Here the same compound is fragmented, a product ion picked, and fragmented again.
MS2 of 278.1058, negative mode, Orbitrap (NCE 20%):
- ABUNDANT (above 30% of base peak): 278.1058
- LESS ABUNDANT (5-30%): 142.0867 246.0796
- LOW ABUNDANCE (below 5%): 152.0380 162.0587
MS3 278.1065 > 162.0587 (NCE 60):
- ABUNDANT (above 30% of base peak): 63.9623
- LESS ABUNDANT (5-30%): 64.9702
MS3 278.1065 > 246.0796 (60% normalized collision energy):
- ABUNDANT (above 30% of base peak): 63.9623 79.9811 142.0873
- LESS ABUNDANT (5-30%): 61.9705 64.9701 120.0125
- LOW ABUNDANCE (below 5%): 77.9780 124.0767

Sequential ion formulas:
C11H20NO5S- -(C5H8O3)-> C6H12NO2S-
C11H20NO5S- -(CH4O)-> C10H16NO4S-
- Ion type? [M-H]-
- Elemental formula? C11H21NO5S
- Translate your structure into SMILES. COCC(C)S(=O)(=O)NC1CCC(C(=O)O)CC1
